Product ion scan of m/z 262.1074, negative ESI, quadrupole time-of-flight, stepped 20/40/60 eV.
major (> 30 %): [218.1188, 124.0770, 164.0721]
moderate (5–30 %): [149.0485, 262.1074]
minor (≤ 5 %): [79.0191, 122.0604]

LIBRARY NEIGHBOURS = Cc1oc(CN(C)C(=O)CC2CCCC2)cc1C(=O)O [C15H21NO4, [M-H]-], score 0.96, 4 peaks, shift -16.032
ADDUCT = [M-H]-
FORMULA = C14H17NO4
SMILES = Cc1oc(CN(C)C(=O)C2CC=CC2)cc1C(=O)O
